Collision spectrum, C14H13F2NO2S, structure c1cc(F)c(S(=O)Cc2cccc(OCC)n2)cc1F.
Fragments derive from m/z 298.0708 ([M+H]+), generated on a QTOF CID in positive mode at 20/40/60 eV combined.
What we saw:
```
80.0496[3%] [C5H6N+]
91.0418[43%] [C6H5N+]
109.0526[92%] [C6H7NO+]
137.0842[100%]
```
CCS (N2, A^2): 156.3
